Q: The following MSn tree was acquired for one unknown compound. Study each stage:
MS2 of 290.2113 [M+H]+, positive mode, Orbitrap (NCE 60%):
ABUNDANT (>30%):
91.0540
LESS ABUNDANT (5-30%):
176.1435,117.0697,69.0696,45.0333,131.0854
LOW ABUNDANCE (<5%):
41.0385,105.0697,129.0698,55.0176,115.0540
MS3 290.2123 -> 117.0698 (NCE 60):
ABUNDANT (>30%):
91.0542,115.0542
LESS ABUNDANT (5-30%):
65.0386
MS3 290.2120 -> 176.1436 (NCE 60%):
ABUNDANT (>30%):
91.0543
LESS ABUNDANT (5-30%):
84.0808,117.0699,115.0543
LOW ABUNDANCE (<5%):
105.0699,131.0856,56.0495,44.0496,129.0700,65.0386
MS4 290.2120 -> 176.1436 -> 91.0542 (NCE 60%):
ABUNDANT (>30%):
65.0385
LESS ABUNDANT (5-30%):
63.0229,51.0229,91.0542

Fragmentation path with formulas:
C18H28NO2+ -(C9H19NO2)-> C9H9+
C18H28NO2+ -(C6H10O2)-> C12H18N+ -(C5H11N)-> C7H7+
Give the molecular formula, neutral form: C18H27NO2
What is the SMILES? CC(C)C(O)CC(=O)N1CCC(Cc2ccccc2)CC1
